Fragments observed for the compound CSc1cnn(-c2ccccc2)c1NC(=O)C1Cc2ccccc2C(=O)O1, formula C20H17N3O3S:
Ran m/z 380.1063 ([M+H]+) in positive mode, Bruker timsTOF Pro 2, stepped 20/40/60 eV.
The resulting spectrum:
strong (>30%): 119.0504 [C8H7O+] 206.0756 [C10H12N3S+] 380.1067 [C20H18N3O3S+]
medium (5-30%): 91.0550 [C7H7+] 131.0524 132.0647 133.0293 [C8H5O2+] 147.0451 [C9H7O2+] 159.0802 352.1121 [C19H18N3O2S+]
weak (<5%): 103.0548 [C8H7+] 158.0713 [C9H8N3+] 170.0722 [C10H8N3+] 175.0394 [C10H7O3+] 185.0598 186.0671 [C10H8N3O+]
